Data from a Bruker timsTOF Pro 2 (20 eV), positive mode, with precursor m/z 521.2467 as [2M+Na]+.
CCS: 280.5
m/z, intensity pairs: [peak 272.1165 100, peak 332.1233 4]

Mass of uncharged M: 249.1277
What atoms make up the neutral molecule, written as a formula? C13H16FN3O
Assign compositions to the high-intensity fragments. 272.1165 C13H16FN3NaO+
What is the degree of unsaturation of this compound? 7
